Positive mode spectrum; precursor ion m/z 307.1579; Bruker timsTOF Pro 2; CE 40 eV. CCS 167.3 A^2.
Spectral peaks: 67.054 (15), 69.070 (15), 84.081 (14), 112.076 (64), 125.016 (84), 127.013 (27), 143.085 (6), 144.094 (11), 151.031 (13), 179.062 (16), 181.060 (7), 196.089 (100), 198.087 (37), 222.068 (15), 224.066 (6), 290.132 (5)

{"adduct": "[M+H]+", "neutral_mass": "306.1499", "formula": "C17H23ClN2O", "rdbe": "7", "smiles": "NC1CCC(C(=O)N2CCCC2Cc2ccccc2Cl)C1"}
